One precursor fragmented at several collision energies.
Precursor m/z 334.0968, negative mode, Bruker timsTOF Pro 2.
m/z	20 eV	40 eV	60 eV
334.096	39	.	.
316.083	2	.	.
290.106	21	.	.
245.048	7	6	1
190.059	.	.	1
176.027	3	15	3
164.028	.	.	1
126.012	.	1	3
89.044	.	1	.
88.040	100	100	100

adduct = [M-H]-
fragments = 290.106 C15H17ClN3O-, 176.027 C10H7ClN-, 88.040 C3H6NO2-
formula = C16H18ClN3O3
smiles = Cc1nn(-c2ccc(Cl)cc2)c(C)c1CC(=O)N(C)CC(=O)O
